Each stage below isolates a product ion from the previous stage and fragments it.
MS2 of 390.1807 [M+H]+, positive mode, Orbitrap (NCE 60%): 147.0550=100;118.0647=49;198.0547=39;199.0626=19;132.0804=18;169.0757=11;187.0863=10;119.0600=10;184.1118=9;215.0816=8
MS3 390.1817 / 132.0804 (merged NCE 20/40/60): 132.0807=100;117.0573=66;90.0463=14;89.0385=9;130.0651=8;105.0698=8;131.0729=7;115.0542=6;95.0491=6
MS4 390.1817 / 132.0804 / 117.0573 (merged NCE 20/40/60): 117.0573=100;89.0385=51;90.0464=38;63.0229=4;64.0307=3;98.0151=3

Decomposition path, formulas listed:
C23H24N3O3+, minus C14H14N2O3 gives C9H10N+, minus CH3 gives C8H7N+
Composition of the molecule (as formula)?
C23H23N3O3
Structure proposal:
N(C(C)=O)c1ccc(NC(=O)c2ccoc2CN2c3ccccc3CC2C)cc1
